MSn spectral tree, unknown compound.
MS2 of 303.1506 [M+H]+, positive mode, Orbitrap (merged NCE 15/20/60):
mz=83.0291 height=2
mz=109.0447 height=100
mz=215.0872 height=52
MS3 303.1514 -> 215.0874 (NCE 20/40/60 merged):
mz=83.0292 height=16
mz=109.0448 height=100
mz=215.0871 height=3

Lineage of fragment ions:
C17H20FN2O2+ -(C3H8N2O)-> C14H12FO+
Candidate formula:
C17H19FN2O2
Which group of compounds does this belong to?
Carboxylic acids and derivatives / Amino acids, peptides, and analogues
Proposed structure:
O=C(N)C(C)NCc1ccc(OCc2cccc(F)c2)cc1
Compound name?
Safinamide
